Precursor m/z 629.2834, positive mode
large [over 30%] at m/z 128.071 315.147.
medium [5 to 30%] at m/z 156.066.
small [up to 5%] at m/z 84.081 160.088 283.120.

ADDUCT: [2M+H]+
FORMULA: C16H18N4O3
SMILES: COC(=O)N1CCCC1C(=O)Nc1ccc(-c2cc[nH]n2)cc1
INSTRUMENT: Bruker timsTOF Pro 2
COLLISION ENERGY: 20/40/60 eV combined
CCS: 248.0
